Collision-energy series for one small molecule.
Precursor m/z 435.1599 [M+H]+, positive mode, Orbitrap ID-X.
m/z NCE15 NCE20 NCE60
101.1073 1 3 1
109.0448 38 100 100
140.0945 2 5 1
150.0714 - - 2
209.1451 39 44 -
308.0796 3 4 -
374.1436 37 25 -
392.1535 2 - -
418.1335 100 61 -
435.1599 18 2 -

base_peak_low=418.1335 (C21H22ClFN3O3+); base_peak_high=109.0448 (C7H6F+)
FORMULA	C21H24ClFN4O3
SMILES	CC1CN(Cc2ccc(F)cc2)CCN1C(=O)COc1ccc(Cl)cc1NC(N)=O
